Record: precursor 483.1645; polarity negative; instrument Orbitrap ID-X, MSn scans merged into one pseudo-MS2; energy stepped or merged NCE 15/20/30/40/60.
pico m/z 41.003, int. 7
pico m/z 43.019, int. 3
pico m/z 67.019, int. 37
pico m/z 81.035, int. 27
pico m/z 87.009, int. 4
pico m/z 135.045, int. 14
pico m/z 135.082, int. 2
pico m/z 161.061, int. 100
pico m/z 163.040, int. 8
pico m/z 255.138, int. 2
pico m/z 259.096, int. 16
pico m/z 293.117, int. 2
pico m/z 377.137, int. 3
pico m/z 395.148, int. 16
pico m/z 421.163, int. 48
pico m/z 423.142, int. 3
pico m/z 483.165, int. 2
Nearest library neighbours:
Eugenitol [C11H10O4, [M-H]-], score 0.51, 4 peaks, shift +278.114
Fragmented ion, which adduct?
[M-H]-
Enter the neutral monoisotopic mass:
484.1733
From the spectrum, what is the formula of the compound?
C26H28O9
Top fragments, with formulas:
421.163 C25H25O6-; 161.061 C10H9O2-; 67.019 C4H3O-
Class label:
Lipids and lipid-like molecules > Steroids and steroid derivatives > Steroid lactones
Which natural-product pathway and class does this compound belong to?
Terpenoids > Triterpenoids
Resolved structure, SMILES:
CC1(C)OC2CC(=O)OCC23C1=C(O)C(=O)C1(C)C3CCC2(C)C(c3ccoc3)OC(=O)C3OC321
Compound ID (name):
Limonin diosphenol
Anyone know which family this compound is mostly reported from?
Rutaceae
